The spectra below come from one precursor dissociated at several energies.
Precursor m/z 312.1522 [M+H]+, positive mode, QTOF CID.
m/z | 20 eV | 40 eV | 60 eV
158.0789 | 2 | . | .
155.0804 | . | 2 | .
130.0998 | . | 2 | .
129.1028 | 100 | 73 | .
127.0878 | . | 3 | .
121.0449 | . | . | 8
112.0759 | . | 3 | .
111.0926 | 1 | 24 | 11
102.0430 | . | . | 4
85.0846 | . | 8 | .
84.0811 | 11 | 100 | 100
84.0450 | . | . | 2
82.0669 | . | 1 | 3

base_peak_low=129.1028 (C6H13N2O+); base_peak_high=84.0811 (C5H10N+)
Question: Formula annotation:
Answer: C15H19F2N3O2
Question: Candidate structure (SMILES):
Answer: CC1CCNC(=O)C1NC(=O)NCCc1cc(F)ccc1F
